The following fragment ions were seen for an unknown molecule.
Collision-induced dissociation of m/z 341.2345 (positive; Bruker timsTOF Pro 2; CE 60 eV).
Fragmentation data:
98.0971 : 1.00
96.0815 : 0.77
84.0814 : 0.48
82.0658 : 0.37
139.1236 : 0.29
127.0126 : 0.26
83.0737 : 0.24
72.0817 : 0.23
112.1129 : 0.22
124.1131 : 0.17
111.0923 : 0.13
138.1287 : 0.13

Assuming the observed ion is [M+H]+, M is 341.2345 - 1.0073 = 340.2272 Da.
Taking C20H28N4O from the 20 candidates at 10 ppm (+2.7 ppm error, RDBE 9).
Consistent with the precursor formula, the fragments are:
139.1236 C8H15N2+, loss of C12H14N2O
98.0971 C6H12N+, loss of C14H17N3O
96.0815 C6H10N+, loss of C14H19N3O
84.0814 C5H10N+, loss of C15H19N3O
83.0737 C5H9N+, loss of C15H20N3O
82.0658 C5H8N+, loss of C15H21N3O
72.0817 C4H10N+, loss of C16H19N3O
Substructure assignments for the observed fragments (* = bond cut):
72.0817 *N(*)C1CCC1
Here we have 2-[(4-cyclobutyl-6-methyl-1,4-diazepan-1-yl)methyl]-3-methyl-3,4-dihydroquinazolin-4-one, C20H28N4O, whose SMILES is CC1CN(Cc2nc3ccccc3c(=O)n2C)CCN(C2CCC2)C1.
